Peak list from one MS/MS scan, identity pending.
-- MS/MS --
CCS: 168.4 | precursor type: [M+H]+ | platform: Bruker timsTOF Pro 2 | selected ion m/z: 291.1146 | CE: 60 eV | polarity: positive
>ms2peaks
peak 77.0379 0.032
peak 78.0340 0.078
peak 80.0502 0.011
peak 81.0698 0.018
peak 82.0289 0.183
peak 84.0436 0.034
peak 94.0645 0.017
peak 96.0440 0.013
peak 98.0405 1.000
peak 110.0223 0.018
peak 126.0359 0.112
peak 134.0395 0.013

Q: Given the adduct [M+H]+, what is the neutral mass? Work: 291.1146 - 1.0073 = 290.1073 Da.
40 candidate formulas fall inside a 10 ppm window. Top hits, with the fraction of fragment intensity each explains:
C8H15FN8OS -0.1 ppm, 100%
C15H15FN2O3 +2.3 ppm, 100%
C9H16FN6O2P +5.8 ppm, 100%
C8H12F2N8O2 +7.6 ppm, 100%
Fragments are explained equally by C15H15FN2O3 and C8H12F2N8O2; identified formula C15H15FN2O3 (+2.3 ppm, RDBE 9).
Major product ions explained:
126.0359 C6H5FNO+, loss of C9H11NO2
98.0405 C5H5FN+, loss of C10H11NO3
84.0436 C4H6NO+, loss of C11H10FNO2
82.0289 C4H4NO+, loss of C11H12FNO2
77.0379 C6H5+, loss of C9H11FN2O3; phenyl
Observed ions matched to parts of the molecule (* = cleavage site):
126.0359 *Nc1ccc(F)cc1O*
84.0436 *c1cc(C)no1
82.0289 *c1cc(C)no1
We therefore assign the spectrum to Cc1cc(C(=O)Nc2ccc(F)cc2OCC2CC2)on1, a compound of formula C15H15FN2O3.
